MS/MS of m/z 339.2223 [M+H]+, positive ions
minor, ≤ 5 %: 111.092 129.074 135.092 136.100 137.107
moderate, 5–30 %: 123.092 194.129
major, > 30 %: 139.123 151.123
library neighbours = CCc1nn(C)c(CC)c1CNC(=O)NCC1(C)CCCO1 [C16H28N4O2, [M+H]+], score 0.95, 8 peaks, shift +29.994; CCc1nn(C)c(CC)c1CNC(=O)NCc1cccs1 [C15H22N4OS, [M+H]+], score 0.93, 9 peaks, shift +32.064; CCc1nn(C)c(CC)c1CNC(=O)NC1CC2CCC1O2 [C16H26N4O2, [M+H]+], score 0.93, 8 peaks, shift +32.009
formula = C17H30N4OS
smiles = CCSC1CCC(NC(=O)NCc2c(CC)nn(C)c2CC)C1
instrument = Bruker timsTOF Pro 2
collision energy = 40 eV
ccs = 190.0
